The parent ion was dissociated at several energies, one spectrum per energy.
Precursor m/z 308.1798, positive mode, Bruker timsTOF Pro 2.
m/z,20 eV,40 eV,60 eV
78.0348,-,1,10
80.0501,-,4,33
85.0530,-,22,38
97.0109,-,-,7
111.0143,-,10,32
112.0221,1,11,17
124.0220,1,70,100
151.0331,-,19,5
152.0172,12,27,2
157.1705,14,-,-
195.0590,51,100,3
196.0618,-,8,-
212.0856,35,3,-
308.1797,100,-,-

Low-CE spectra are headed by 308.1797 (C16H26N3OS+); high-CE spectra are headed by 124.0220 (C6H6NS+).
Q: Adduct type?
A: [M+H]+
Q: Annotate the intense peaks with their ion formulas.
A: 212.0856 C9H14N3OS+; 195.0590 C9H11N2OS+; 157.1705 C9H21N2+; 152.0172 C7H6NOS+; 151.0331 C7H7N2S+; 124.0220 C6H6NS+; 112.0221 C5H6NS+; 111.0143 C5H5NS+
Q: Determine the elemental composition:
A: C16H25N3OS
Q: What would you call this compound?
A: N-[2-(cycloheptylamino)ethyl]-2-(pyridin-4-ylsulfanyl)acetamide
Q: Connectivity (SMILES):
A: c1cnccc1SCC(=O)NCCNC1CCCCCC1
